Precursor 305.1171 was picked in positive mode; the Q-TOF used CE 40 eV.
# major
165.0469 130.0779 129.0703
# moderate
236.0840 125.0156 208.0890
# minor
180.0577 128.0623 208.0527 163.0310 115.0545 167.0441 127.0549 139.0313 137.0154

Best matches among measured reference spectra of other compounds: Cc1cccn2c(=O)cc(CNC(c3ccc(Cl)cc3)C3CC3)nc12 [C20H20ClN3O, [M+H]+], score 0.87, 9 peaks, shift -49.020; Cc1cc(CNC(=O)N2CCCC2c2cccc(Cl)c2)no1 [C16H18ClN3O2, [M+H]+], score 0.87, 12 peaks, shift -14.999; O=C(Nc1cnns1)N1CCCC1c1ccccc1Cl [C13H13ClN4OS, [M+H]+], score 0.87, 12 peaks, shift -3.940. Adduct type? [M+H]+. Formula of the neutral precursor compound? C15H17ClN4O. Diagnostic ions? 125.0156 = chlorobenzyl. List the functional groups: amide, benzene ring, pyrrolidine, aryl chloride. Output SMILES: O=C(CCn1ccnn1)N1CCC(c2cccc(Cl)c2)C1.
